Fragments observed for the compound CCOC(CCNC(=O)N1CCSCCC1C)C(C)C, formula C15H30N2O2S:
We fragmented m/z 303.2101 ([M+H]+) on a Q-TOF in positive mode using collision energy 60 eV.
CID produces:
mz,intensity
104.0173,100
76.0220,46
87.0266,42
115.0585,29
132.0852,26
116.0171,16
70.0289,12
88.0218,12
90.0376,10
85.0112,8
81.0697,6
79.0543,4
61.0107,4
84.0806,4
73.0111,3
CCS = 172.2
